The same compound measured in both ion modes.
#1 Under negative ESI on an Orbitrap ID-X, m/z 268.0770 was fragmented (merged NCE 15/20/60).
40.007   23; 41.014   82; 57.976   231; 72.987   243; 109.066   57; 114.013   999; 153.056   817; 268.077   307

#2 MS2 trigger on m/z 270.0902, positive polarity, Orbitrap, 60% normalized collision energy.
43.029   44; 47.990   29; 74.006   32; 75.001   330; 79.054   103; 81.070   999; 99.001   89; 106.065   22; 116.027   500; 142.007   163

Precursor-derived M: 269.0843 from 268.0770 as [M-H]-; 269.0829 from 270.0902 as [M+H]+.
FORMULA: C11H15N3O3S
FRAGMENTS: from the [M+H]+ precursor, 142.007 C4H4N3OS+; 116.027 C3H6N3S+; 99.001 C3H3N2S+; 81.070 C6H9+; 79.054 C6H7+
SMILES: c1(C)nnc(NC(=O)C2CCCCC2C(=O)O)s1
NAME: 2-[(5-methyl-1,3,4-thiadiazol-2-yl)carbamoyl]cyclohexane-1-carboxylic Acid
